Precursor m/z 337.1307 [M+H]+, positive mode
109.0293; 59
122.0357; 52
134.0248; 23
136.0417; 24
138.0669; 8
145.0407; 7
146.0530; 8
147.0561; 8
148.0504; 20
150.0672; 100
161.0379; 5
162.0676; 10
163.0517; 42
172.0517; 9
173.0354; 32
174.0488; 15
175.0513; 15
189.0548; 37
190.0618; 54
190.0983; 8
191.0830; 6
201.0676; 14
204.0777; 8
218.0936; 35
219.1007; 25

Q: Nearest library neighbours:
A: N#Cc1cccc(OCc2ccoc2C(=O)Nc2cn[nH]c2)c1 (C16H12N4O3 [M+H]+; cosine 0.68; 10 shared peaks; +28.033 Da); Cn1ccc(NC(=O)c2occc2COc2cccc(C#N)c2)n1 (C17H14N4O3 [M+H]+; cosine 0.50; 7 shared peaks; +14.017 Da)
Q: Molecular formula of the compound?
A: C18H16N4O3
Q: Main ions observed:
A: 190.0618 C9H8N3O2+; 150.0672 C7H8N3O+; 109.0293 C6H5O2+
Q: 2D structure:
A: CCn1cc(NC(=O)c2occc2COc2cccc(C#N)c2)cn1
Q: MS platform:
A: Bruker timsTOF Pro 2
Q: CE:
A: 40 eV
Q: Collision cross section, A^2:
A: 176.2
